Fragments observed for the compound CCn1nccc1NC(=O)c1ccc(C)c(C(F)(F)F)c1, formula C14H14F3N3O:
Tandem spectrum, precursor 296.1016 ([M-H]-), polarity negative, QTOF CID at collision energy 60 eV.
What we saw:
- over 30%: 108.021,159.043,119.031,99.024
- 5 to 30%: 139.037,89.040
- up to 5%: 107.012,248.061,73.008
CCS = 165.2
